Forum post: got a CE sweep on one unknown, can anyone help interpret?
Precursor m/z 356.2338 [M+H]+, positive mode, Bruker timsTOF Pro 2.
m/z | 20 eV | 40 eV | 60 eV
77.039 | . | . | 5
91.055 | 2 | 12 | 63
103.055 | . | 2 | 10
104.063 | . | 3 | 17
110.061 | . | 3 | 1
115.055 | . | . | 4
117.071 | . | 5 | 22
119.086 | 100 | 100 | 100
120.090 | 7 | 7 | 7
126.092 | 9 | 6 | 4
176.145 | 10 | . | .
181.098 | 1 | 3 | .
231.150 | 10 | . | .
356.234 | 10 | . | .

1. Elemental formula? C21H29N3O2
2. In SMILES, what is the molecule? CCc1ccc(CN(C(=O)NCc2c(CC)noc2CC)C2CC2)cc1
